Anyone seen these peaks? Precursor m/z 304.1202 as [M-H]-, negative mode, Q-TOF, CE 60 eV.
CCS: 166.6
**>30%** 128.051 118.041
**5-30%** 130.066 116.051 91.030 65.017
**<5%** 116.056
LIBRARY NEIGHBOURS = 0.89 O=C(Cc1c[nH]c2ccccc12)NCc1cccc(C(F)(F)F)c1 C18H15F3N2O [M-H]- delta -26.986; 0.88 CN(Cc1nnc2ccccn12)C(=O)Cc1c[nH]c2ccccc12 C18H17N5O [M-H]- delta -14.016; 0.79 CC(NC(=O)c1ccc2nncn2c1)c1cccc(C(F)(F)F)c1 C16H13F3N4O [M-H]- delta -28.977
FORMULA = C17H15N5O
SMILES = [nH]1cc(CC(=O)NCc2nnc3ccccn23)c2ccccc12
